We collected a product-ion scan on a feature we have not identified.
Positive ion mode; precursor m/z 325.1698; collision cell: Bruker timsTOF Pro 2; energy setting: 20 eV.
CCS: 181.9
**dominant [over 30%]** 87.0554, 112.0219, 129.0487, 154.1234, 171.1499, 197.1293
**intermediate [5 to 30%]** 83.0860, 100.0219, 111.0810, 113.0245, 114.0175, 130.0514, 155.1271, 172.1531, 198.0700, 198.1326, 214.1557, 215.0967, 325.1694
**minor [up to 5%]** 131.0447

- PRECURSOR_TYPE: [M+H]+
- Anyone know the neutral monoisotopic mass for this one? 324.1620
- Which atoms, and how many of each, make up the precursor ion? C15H25N4O2S+
- Fragment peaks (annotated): 214.1557 C10H20N3O2+; 197.1293 C10H17N2O2+; 171.1499 C9H19N2O+; 154.1234 C9H16NO+; 129.0487 C5H9N2S+; 112.0219 C5H6NS+; 111.0810 C7H11O+; 87.0554 C3H7N2O+
- Assignment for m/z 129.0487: C5H9N2S+
- Name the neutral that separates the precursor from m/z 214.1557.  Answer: C5H5NS
- Which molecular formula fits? C15H24N4O2S
- Count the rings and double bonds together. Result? 6
- Can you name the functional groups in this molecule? amide, urea, thiazole
- Structure, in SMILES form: Cc1ncsc1CNC(=O)NCCNC(=O)CC1CCCC1
- Which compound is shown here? 2-cyclopentyl-N-[2-({[(4-methyl-1,3-thiazol-5-yl)methyl]carbamoyl}amino)ethyl]acetamide
